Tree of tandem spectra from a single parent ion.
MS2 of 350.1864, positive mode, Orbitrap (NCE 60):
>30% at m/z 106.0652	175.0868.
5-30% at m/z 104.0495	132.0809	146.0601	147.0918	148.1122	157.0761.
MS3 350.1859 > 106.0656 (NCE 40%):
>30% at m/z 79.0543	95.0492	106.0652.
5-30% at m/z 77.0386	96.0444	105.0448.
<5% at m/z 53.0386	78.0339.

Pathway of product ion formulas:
C21H24N3O2+ -(C14H16N2O2)-> C7H8N+
{"adduct": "[M+H]+", "formula": "C21H23N3O2", "smiles": "C1CNC(=O)c2cc(NCC(=O)N3c4ccccc4CCC3C)ccc21", "name": "7-{[2-(2-methyl-1,2,3,4-tetrahydroquinolin-1-yl)-2-oxoethyl]amino}-1,2,3,4-tetrahydroisoquinolin-1-one"}
